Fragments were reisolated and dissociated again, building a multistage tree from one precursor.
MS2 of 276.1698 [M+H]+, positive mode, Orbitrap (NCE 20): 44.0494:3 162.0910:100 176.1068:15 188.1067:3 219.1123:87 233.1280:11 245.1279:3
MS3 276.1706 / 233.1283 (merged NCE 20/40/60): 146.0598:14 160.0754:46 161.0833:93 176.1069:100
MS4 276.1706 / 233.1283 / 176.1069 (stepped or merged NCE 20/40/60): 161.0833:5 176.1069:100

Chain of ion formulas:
C15H22N3O2+, minus C2H5N gives C13H17N2O2+, minus C2H3NO gives C11H14NO+
MolecularFormula: C15H21N3O2
What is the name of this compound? physostigmine
Which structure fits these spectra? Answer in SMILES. CNC(=O)Oc1ccc2c(c1)C1(C)CCN(C)C1N2C
Isolated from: Physostigma venenosum, Streptomyces griseofuscus, Streptomyces albospinus
